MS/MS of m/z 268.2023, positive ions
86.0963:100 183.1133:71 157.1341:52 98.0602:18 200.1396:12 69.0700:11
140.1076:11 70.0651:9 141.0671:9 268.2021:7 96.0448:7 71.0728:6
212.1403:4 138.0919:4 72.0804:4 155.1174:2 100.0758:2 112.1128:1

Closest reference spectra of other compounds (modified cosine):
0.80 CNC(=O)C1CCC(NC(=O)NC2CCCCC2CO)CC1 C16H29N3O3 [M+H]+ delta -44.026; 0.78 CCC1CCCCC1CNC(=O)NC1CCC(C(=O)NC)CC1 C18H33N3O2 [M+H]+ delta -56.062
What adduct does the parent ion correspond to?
[M+H]+
Formulas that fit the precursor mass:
C7H25N9S (-1.3 ppm), C14H25N3O2 (+1.3 ppm), C7H22FN9O (+7.1 ppm); 5 CHNOPSFCl formulas within 10 ppm
MolecularFormula:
C14H25N3O2
What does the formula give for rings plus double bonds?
4
Known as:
3-(2,2-dimethylcyclopropyl)-1-[(5-oxo-1-propylpyrrolidin-3-yl)methyl]urea
SMILES:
CCCN1CC(CNC(=O)NC2CC2(C)C)CC1=O
MS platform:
Bruker timsTOF Pro 2
Energy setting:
stepped 20/40/60 eV
Collision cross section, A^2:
166.0
